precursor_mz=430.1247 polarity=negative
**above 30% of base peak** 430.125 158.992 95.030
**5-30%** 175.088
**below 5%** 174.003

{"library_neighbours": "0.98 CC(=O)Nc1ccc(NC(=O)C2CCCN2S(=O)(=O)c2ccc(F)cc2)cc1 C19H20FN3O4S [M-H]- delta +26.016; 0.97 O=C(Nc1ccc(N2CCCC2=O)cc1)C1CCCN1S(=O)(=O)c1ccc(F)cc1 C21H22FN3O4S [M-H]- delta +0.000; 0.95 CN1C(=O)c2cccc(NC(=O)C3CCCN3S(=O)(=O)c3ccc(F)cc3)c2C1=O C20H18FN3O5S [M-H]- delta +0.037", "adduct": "[M-H]-", "neutral_mass": "431.1315", "candidate_formulas": "C21H28ClF2NS2 (0.0 ppm), C21H22FN3O4S (+1.1 ppm), C10H22ClF4N7O5 (+2.9 ppm), C19H26ClNO8 (-6.3 ppm); 210 CHNOPSFCl formulas within 10 ppm", "formula": "C21H22FN3O4S", "fragments": "175.088 C10H11N2O-, 158.992 C6H4FO2S-, 95.030 C6H4F-", "smiles": "O=C(Nc1cccc(N2CCCC2=O)c1)C1CCCN1S(=O)(=O)c1ccc(F)cc1", "instrument": "Bruker timsTOF Pro 2", "collision_energy": "stepped 20/40/60 eV", "ccs": "196.9"}
